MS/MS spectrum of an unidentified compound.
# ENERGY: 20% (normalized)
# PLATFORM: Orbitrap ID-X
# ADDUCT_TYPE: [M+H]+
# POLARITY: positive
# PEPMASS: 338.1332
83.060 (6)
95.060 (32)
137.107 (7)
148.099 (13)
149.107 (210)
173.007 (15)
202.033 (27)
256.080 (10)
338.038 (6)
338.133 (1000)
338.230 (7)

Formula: C16H20FN3O2S
Smiles: n1cc(C2CCCN(S(=O)(=O)c3ccc(F)cc3C)C2)cn1C
